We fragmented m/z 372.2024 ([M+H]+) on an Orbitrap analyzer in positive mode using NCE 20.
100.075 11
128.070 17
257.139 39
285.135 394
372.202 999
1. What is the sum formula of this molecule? C19H25N5O3
2. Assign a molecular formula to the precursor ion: C19H26N5O3+
3. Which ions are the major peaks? 285.135 C15H17N4O2+, 257.139 C14H17N4O+
4. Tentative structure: Cc1cc(C)n(-c2nc3c(c(=O)n2CC(=O)N2CCOCC2)CCCC3)n1
